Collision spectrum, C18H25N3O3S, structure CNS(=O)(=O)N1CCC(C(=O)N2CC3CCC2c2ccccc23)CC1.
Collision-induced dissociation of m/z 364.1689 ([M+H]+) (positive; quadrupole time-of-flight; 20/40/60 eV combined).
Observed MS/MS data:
strong (>30%): 128.063 [C10H8+] 143.086 [C11H11+] 333.127 [C17H21N2O3S+] 364.170 [C18H26N3O3S+]
medium (5-30%): 82.065 [C5H8N+] 84.081 [C5H10N+] 112.076 [C6H10NO+] 127.055 [C10H7+]
CCS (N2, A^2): 185.3
